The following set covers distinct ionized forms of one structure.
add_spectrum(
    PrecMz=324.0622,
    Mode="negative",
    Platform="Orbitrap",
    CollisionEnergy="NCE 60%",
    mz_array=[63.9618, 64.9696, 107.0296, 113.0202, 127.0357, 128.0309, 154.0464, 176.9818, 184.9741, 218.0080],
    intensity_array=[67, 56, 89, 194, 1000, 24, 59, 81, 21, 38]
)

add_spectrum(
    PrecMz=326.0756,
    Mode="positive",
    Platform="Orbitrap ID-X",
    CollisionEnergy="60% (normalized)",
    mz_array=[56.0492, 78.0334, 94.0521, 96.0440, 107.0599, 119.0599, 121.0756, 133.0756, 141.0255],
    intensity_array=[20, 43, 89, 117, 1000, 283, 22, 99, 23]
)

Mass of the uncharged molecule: 325.0695 from 324.0622 as [M-H]-; 325.0683 from 326.0756 as [M+H]+.
1. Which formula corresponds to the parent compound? C14H13F2N3O2S
2. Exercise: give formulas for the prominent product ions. from the [M-H]- precursor, 113.0202 C6H3F2-, 64.9696 HO2S-, 63.9618 O2S-
3. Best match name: 3,5-difluoro-N-[1-(pyridin-2-yl)azetidin-3-yl]benzene-1-sulfonamide
4. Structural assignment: O=S(=O)(NC1CN(c2ccccn2)C1)c1cc(F)cc(F)c1
